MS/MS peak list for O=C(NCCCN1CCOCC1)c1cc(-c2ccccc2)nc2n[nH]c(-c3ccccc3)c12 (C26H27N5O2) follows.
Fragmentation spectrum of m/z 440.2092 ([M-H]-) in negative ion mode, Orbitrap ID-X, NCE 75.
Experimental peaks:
{116.0500, 8} | {139.0550, 7} | {140.0501, 14} | {240.0819, 9} | {242.0975, 86} | {270.1038, 100} C18H12N3- | {282.1038, 27} C19H12N3- | {325.1106, 6}
